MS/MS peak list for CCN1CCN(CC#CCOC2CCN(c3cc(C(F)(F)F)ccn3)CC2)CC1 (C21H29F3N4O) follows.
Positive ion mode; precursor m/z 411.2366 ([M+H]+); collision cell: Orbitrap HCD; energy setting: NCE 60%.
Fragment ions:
5-30%: 229.0948 [C11H12F3N2+] 201.0634 [C9H8F3N2+] 127.1228 [C7H15N2+] 58.0651 [C3H8N+]
above 30% of base peak: 175.0478 [C7H6F3N2+] 84.0806 [C5H10N+] 72.0806 [C4H10N+] 70.0650 [C4H8N+]
